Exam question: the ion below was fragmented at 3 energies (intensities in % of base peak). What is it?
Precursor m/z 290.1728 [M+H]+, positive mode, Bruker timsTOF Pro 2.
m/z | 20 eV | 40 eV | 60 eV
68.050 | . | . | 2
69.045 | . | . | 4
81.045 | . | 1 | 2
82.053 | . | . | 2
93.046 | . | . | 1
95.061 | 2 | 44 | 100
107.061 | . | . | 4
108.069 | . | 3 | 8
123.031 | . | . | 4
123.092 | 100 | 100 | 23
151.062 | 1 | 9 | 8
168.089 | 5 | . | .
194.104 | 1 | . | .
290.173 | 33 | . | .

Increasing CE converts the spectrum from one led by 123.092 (C7H11N2+) to one led by 95.061 (C5H7N2+).
FRAGMENTS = 123.092 C7H11N2+, 95.061 C5H7N2+
FORMULA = C13H19N7O
SMILES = CCn1ccnc1C(C)NC(=O)c1nc2n(n1)CCCN2
